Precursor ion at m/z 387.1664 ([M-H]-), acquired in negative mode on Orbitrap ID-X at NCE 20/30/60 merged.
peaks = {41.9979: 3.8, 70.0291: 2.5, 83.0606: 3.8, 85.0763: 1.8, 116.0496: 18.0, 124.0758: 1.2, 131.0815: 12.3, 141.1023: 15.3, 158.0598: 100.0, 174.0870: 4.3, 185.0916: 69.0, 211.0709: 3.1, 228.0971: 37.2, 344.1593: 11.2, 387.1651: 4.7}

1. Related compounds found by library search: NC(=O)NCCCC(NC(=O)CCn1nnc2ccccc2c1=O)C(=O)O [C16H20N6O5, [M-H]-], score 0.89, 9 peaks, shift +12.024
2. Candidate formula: C19H24N4O5
3. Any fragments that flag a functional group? 41.9979 = cyanate
4. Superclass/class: Amino acids, peptides, and analogues
5. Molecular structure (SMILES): C(CCCNC(N)=O)(NC(=O)CCn1cc(C(C)=O)c2ccccc21)C(=O)O
